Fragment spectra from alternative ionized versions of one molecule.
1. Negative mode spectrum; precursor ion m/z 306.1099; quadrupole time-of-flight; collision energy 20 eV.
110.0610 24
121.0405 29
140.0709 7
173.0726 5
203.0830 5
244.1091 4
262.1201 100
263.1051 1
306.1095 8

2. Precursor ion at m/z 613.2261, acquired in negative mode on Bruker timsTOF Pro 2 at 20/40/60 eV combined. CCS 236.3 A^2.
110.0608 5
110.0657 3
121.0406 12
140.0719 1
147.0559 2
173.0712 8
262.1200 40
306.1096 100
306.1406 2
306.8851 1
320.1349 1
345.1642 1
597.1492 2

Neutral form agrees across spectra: 307.1172 from 306.1099 as [M-H]-; 307.1167 from 613.2261 as [2M-H]-.
1. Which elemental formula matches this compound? C14H17N3O5
2. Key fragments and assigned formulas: from the [M-H]- precursor, 262.1201 C13H16N3O3-, 203.0830 C11H11N2O2-, 140.0709 C7H10NO2-, 121.0405 C6H5N2O-, 110.0610 C6H8NO-
3. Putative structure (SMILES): NC(=O)CC1(NC(=O)c2cccc(C(=O)O)n2)CCOCC1
